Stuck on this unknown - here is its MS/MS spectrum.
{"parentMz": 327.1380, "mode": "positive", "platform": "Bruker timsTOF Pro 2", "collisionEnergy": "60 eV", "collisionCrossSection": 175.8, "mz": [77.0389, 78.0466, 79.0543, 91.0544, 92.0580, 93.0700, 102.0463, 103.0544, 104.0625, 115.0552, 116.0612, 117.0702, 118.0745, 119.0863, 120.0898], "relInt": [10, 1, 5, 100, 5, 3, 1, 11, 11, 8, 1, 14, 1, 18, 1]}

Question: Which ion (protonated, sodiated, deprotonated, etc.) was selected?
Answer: [M+H]+
Question: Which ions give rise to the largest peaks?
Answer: 119.0863 C9H11+, 117.0702 C9H9+, 104.0625 C8H8+, 103.0544 C8H7+, 91.0544 C7H7+, 79.0543 C6H7+, 77.0389 C6H5+
Question: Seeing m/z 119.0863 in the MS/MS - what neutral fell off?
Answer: C6H12N2O4S
Question: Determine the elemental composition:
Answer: C15H22N2O4S
Question: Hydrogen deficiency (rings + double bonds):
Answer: 6
Question: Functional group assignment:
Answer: amide, methoxy, sulfonamide, benzene ring, pyrrolidine
Question: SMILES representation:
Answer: COC1CC(C(N)=O)N(S(=O)(=O)c2cccc(C(C)C)c2)C1
